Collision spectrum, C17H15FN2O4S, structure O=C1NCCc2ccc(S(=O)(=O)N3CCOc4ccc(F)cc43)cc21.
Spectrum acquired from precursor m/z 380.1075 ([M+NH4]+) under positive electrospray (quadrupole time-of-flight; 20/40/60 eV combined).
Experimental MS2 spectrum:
104.0499 3 C7H6N+
111.0262 3 C6H7S+
118.0424 6
124.0568 5 C7H7FN+
125.0402 4 C7H6FO+
138.0354 3 C7H5FNO+
147.0686 46
152.0516 39 C8H7FNO+
153.0589 26
165.0004 4 C8H5O2S+
212.0382 10
363.0811 100 C17H16FN2O4S+
CCS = 181.5
